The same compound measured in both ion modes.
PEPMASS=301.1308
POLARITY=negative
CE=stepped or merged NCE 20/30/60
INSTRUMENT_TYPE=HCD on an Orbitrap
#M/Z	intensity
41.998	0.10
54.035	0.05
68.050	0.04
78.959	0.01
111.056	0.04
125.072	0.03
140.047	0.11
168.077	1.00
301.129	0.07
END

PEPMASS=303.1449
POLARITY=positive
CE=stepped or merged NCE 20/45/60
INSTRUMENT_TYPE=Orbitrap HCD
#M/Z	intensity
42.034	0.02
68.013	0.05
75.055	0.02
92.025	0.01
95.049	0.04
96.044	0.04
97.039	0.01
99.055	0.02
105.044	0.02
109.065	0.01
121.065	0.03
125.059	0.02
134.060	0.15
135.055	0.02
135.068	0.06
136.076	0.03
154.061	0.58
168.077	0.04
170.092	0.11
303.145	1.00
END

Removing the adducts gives 302.1381 from 301.1308 as [M-H]-; 302.1376 from 303.1449 as [M+H]+.
What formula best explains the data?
C15H18N4O3
Can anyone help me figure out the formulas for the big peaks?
from the [M-H]- precursor, 168.077 C7H10N3O2-; 140.047 C5H6N3O2-; 54.035 C3H4N-; 41.998 CNO-
2D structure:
CCN(N=Cc1ccc(OC)cc1)c1cc(=O)n(C)c(=O)[nH]1
Give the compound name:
4-methoxybenzaldehyde ethyl(1-methyl-2,6-dioxo-1,2,3,6-tetrahydropyrimidin-4-yl)hydrazone
